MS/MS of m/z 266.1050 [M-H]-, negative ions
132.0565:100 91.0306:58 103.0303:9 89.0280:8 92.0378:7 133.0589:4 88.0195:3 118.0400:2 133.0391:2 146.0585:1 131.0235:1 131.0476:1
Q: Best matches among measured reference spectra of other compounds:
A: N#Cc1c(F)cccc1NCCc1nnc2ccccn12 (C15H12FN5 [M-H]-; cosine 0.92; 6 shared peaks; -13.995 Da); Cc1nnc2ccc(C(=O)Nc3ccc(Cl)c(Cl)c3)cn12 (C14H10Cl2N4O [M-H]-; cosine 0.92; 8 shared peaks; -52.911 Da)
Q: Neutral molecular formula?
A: C14H13N5O
Q: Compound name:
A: 3-methyl-N-(5-methylpyridin-3-yl)-[1,2,4]triazolo[4,3-a]pyridine-6-carboxamide
Q: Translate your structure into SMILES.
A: Cc1cncc(NC(=O)c2ccc3nnc(C)n3c2)c1
Q: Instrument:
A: Bruker timsTOF Pro 2
Q: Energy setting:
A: 40 eV
Q: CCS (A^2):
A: 166.2
